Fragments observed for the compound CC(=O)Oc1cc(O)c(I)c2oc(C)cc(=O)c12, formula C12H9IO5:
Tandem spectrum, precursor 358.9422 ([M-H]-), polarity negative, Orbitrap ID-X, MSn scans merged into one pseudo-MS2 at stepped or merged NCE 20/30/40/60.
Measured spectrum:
30-100%: 126.904 [I-], 316.930 [C10H6IO4-]
5-30%: 96.021, 190.026 [C10H6O4-], 358.940 [C12H8IO5-]
0-5%: 118.042, 147.008, 161.023 [C9H5O3-], 162.031 [C9H6O3-]
